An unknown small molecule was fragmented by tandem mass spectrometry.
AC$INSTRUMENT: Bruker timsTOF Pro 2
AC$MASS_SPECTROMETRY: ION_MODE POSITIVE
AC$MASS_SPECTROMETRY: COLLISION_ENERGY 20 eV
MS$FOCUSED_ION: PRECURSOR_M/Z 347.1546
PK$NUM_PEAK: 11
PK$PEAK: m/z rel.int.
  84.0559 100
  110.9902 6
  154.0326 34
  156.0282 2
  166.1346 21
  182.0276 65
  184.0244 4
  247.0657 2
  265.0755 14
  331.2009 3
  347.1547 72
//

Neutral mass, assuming [M+H]+: 347.1546 - 1.0073 = 346.1473 Da.
Of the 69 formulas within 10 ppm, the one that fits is C17H22N4O2S (+2.8 ppm, RDBE 9).
Subformula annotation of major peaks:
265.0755 C11H13N4O2S+, loss of C6H10
182.0276 C8H8NO2S+, loss of C9H15N3
166.1346 C9H16N3+, loss of C8H7NO2S
154.0326 C7H8NOS+, loss of C10H15N3O
110.9902 C5H3OS+, loss of C12H20N4O
84.0559 C3H6N3+, loss of C14H17NO2S
Fragment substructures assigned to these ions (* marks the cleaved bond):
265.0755 *n1nccc1NC(=O)C(C)NC(=O)c1cccs1
182.0276 *C(=O)C(C)NC(=O)c1cccs1
166.1346 *Nc1ccnn1C1CCCCC1
154.0326 *C(C)NC(=O)c1cccs1
Best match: N-(1-cyclohexyl-1H-pyrazol-5-yl)-2-[(thiophen-2-yl)formamido]propanamide (C17H22N4O2S), SMILES n1ccc(NC(=O)C(C)NC(=O)c2cccs2)n1C1CCCCC1
